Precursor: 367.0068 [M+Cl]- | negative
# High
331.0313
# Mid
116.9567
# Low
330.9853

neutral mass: 332.0386
formula: C16H13ClN2O2S
fragments: 331.0313 C16H12ClN2O2S-; 116.9567 C4H2ClS-
smiles: Cc1coc(-c2cc(NC(=O)c3ccc(Cl)s3)ccc2C)n1
instrument: Orbitrap ID-X
collision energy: NCE 20
